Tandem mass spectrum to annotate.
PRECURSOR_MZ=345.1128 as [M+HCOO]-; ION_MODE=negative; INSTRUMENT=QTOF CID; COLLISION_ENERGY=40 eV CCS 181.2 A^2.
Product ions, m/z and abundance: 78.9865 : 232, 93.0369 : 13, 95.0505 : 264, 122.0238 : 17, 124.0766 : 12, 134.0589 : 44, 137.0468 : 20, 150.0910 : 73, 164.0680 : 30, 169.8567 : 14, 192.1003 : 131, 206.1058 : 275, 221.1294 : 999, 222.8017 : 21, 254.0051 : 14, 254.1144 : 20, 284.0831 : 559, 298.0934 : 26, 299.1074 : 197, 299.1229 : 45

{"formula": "C13H20N2O4S", "smiles": "O=S(C)(=O)N1CCC(NC(=O)c2cc(C)oc2C)CC1"}
